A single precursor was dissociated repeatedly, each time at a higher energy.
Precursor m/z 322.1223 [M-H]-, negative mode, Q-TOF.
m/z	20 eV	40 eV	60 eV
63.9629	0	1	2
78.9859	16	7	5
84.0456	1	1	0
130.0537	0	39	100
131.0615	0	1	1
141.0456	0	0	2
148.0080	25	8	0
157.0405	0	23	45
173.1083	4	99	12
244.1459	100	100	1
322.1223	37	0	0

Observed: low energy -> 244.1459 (C14H18N3O-) base peak; high energy -> 130.0537 (C8H6N2-) base peak.
Formula	C15H21N3O3S
Smiles	CCCn1ccc2ccc(NC(=O)CN(C)S(C)(=O)=O)cc21
